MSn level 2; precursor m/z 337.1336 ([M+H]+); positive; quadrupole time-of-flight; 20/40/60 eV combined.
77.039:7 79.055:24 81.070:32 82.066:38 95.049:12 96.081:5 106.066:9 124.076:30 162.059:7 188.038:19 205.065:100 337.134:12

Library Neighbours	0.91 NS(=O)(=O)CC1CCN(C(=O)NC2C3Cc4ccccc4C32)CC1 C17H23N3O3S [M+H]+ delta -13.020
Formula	C15H20N4O3S
Fragments	162.059 C6H12NO2S+; 96.081 C6H10N+; 82.066 C5H8N+; 81.070 C6H9+; 79.055 C6H7+; 77.039 C6H5+
Diagnostic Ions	77.039 = phenyl
Rdbe	8
Name	{1-[3-(4-methylphenyl)-1,2,4-oxadiazol-5-yl]piperidin-4-yl}methanesulfonamide
Smiles	N1(c2nc(-c3ccc(C)cc3)no2)CCC(CS(N)(=O)=O)CC1
